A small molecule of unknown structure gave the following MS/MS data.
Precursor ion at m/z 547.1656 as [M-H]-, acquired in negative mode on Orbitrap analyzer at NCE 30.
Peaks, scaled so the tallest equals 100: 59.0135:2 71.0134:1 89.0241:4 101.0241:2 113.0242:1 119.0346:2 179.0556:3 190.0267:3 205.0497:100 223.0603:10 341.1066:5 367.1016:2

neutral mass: 548.1741
precursor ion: C23H31O15-
formula: C23H32O15
groups: ester, phenol, alcohol, methoxy, glycoside, benzene ring
smiles: COc1cc(C=CC(=O)OC2C(O)C(CO)OC2(CO)OC2OC(CO)C(O)C(O)C2O)cc(OC)c1O
name: Sibiricose A6
